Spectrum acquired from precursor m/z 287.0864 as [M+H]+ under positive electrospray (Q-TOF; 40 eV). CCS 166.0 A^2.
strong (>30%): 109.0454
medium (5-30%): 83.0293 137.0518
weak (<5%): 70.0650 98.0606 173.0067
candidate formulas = C12H15FN2O3S (+1.3 ppm), C8H14N8S2 (+2.9 ppm), C9H14ClF3N4O (-5.9 ppm), C12H10N6O3 (-8.1 ppm), C12H15F5S (-8.2 ppm); 45 CHNOPSFCl formulas within 10 ppm
formula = C12H15FN2O3S
groups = lactam; sulfonamide; benzene ring; aryl fluoride
smiles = Cc1cc(S(=O)(=O)NC2CCC(=O)NC2)ccc1F
